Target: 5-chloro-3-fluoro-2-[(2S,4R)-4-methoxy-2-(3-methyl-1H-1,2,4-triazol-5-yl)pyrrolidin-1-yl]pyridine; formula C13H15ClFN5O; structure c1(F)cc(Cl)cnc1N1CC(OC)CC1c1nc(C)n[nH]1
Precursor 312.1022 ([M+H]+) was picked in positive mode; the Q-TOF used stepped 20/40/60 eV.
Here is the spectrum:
mz,intensity
78.0337,8
84.0556,8
109.9795,12
129.9858,57
134.0717,78
135.0480,4
136.0436,16
147.0123,6
162.0593,9
171.0123,100
197.0275,25
203.0386,81
229.0541,7
280.0761,16
312.1030,72
CCS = 165.7
